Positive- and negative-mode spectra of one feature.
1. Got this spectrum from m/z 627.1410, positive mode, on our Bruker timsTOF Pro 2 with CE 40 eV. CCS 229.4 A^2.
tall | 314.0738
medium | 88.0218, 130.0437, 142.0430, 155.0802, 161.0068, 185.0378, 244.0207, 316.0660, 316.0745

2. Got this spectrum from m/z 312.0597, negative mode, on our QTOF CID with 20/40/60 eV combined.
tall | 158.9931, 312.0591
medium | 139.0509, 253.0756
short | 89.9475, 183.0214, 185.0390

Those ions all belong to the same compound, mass 313.0669 from 627.1410 as [2M+H]+, 313.0670 from 312.0597 as [M-H]-.
Question: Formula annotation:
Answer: C11H15N5O2S2
Question: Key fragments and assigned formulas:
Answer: from the [2M+H]+ precursor, 314.0738 C11H16N5O2S2+, 185.0378 C7H9N2O2S+, 155.0802 C7H11N2O2+, 130.0437 C4H8N3S+
Question: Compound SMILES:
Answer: CCNc1nnc(SCc2cc(=O)n(C)c(=O)n2C)s1
Question: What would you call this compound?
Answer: 6-({[5-(ethylamino)-1,3,4-thiadiazol-2-yl]sulfanyl}methyl)-1,3-dimethyl-1,2,3,4-tetrahydropyrimidine-2,4-dione
